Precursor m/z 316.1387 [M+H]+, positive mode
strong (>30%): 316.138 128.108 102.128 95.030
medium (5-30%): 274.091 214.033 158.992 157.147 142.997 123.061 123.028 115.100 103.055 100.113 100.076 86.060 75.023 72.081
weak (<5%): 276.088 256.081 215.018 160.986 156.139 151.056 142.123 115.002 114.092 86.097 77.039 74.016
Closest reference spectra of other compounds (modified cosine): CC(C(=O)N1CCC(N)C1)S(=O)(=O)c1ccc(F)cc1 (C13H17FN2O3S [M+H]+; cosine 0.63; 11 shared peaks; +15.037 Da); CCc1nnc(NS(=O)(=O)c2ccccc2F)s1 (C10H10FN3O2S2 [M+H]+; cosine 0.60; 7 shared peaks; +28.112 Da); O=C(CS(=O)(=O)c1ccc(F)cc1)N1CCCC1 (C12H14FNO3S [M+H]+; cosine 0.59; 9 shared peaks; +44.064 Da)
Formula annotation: C15H22FNO3S
Annotated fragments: 274.091 C12H17FNO3S+, 157.147 C9H19NO+, 128.108 C7H14NO+, 102.128 C6H16N+, 95.030 C6H4F+
In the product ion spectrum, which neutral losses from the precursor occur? C3H6 (propene) to 274.091
Propose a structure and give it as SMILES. CCCN(CCC)C(=O)C(C)S(=O)(=O)c1ccc(F)cc1
MS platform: Bruker timsTOF Pro 2
Energy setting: stepped 20/40/60 eV
CCS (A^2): 167.3
